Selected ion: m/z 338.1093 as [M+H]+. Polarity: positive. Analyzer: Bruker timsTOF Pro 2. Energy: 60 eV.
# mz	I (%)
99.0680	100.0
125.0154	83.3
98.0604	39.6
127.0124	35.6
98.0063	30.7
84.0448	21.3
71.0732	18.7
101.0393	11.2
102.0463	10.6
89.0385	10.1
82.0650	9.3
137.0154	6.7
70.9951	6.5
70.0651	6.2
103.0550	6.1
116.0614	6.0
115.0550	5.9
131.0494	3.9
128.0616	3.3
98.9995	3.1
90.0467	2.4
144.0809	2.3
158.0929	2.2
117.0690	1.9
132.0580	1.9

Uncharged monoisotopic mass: 337.1016
Assign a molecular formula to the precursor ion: C16H21ClN3OS+
Major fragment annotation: 125.0154 C7H6Cl+; 99.0680 C5H9NO+; 98.0604 C5H8NO+
What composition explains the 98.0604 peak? C5H8NO+
Which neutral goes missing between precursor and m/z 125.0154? C9H15N3OS
Is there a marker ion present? 125.0154 = chlorobenzyl
Top-ranked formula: C16H20ClN3OS
RDBE: 8
Functional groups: secondary amine; tertiary amine; benzene ring; morpholine; thiazole; aryl chloride
Assigned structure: CN1CCOC(C(NCc2cscn2)c2ccc(Cl)cc2)C1
